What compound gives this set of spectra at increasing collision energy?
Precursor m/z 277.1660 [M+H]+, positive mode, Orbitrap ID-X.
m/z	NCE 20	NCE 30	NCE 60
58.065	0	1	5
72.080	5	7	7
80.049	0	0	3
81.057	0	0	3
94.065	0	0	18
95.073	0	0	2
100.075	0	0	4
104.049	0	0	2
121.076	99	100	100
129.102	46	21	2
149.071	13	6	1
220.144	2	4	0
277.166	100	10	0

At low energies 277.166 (C14H21N4O2+) dominates the spectrum; 121.076 (C7H9N2+) does so at high energies.
fragments	149.071 C8H9N2O+; 129.102 C6H13N2O+; 121.076 C7H9N2+; 94.065 C6H8N+
formula	C14H20N4O2
smiles	CC1CN(C(=O)C2CCCc3[nH]ncc32)CC(=O)N1C
